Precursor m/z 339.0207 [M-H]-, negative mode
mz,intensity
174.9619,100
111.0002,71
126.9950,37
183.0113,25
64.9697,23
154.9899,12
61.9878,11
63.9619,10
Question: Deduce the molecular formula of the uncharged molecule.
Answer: C14H13ClN2O4S
Question: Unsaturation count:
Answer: 9
Question: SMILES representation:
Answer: O=C(O)CN(Cc1ccccn1)S(=O)(=O)c1cccc(Cl)c1
Question: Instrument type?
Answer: Orbitrap ID-X
Question: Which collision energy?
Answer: NCE 60%
